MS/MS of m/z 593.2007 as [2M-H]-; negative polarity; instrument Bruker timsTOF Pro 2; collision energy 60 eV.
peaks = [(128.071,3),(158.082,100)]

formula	C14H19NO4S
smiles	Cc1ccc(CC(=O)N(CC(=O)O)C2CCOCC2)s1
